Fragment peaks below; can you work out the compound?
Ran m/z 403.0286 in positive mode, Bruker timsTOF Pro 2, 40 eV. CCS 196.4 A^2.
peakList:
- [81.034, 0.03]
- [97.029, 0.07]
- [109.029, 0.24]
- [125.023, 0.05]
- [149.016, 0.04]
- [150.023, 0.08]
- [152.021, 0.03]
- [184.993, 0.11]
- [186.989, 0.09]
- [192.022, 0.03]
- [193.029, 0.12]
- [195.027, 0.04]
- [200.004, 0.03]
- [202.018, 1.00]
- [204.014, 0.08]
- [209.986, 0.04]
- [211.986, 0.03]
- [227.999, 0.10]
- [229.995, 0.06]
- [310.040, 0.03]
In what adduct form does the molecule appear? [M+H]+. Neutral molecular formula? C16H16Cl2N2O4S. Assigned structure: CNS(=O)(=O)c1cc(C(=O)N2CCc3c(Cl)cc(Cl)cc3C2)c(C)o1. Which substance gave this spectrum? 4-(5,7-dichloro-1,2,3,4-tetrahydroisoquinoline-2-carbonyl)-N,5-dimethylfuran-2-sulfonamide.
